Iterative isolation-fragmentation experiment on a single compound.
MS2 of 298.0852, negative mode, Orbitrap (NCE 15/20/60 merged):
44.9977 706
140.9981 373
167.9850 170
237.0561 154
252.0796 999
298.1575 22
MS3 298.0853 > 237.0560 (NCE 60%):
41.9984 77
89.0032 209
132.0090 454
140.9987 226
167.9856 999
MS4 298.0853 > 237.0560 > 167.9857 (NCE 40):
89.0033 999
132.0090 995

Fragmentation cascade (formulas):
C14H17ClNO4- -(C2H5O2)-> C12H12ClNO2- -(C5H9)-> C7H3ClNO2-
Note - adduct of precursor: [M+HCOO]-. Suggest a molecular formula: C13H16ClNO2. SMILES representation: COc1ccc(NC(=O)C2CC2(C)C)cc1Cl.
